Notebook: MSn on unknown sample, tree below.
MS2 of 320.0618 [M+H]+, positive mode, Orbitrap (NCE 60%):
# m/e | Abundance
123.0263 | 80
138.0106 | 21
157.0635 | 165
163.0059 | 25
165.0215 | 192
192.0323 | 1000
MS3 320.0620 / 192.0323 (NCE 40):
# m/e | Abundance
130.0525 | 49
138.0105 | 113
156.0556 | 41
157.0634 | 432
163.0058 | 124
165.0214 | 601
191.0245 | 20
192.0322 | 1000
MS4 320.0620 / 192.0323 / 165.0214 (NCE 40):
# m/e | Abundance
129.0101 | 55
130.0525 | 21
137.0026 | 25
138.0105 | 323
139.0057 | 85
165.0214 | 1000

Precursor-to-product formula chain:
C15H15ClN3OS+, minus C6H8OS gives C9H7ClN3+, minus CHN gives C8H6ClN2+
1. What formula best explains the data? C15H14ClN3OS
2. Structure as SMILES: OC(CCNc1ncnc2ccc(Cl)cc12)c1ccsc1
